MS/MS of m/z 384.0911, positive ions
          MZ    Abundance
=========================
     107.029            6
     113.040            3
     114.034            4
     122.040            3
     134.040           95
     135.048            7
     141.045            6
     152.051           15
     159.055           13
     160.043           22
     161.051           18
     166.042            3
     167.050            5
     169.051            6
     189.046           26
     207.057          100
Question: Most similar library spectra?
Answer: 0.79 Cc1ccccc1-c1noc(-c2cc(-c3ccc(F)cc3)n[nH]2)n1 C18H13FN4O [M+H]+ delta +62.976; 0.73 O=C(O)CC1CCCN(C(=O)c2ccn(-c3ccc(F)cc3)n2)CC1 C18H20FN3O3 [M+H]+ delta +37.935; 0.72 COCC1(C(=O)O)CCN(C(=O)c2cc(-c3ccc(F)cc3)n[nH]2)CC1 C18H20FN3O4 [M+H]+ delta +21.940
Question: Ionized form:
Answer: [M+H]+
Question: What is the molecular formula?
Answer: C20H15ClFN3O2
Question: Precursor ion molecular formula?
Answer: C20H16ClFN3O2+
Question: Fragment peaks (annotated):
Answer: 189.046 C10H6FN2O+; 161.051 C9H6FN2+; 160.043 C9H5FN2+; 141.045 C9H5N2+; 114.034 C8H4N+
Question: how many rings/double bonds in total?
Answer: 14
Question: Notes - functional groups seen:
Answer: amide, benzene ring, aryl fluoride, aryl chloride
Question: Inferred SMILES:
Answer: O=C(c1nn(-c2ccc(F)cc2)ccc1=O)N1CCCc2cc(Cl)ccc21
Question: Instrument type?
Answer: Orbitrap ID-X
Question: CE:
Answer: NCE 60%
